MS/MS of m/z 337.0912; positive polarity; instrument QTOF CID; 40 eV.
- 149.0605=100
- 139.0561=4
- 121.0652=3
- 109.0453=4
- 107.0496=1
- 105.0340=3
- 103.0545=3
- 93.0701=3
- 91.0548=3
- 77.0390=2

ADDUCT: [M+H]+
FORMULA: C17H17FO4S
NAME: 5-{[(5-fluoro-2-methoxyphenyl)methanesulfinyl]methyl}-2,3-dihydro-1,4-benzodioxine
SMILES: COc1ccc(F)cc1CS(=O)Cc1cccc2c1OCCO2
